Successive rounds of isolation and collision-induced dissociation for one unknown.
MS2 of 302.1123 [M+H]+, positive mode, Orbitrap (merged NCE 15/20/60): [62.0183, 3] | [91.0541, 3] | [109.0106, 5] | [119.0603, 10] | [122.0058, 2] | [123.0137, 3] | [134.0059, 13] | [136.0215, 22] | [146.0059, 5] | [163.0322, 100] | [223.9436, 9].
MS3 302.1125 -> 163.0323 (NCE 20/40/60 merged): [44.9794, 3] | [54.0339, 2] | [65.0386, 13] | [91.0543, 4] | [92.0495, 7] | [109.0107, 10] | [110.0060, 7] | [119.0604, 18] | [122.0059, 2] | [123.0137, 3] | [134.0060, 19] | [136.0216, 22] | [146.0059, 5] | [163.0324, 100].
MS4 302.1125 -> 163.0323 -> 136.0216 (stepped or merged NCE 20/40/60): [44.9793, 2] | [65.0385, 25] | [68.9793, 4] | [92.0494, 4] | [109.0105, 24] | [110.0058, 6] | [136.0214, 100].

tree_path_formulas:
C16H17FN3S+ -(C8H10FN)-> C8H7N2S+ -(CHN)-> C7H6NS+
1. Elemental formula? C16H16FN3S
2. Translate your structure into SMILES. Fc1ccc(CCNCc2cn[nH]c2-c2cccs2)cc1
